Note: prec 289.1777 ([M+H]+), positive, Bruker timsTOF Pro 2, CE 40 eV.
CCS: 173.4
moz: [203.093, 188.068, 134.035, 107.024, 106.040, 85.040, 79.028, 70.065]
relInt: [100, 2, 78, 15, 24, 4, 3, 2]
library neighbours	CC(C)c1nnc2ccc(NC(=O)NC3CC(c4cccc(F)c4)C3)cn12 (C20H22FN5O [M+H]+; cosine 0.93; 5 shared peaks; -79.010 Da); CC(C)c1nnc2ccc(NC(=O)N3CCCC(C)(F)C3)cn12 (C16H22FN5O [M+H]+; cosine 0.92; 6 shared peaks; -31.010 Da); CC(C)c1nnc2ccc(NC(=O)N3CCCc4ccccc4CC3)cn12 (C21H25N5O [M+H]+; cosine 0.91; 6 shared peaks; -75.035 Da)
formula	C14H20N6O
fragments	203.093 C10H11N4O+; 85.040 C3H5N2O+
smiles	CC(C)c1nnc2ccc(NC(=O)N3CCC(N)C3)cn12
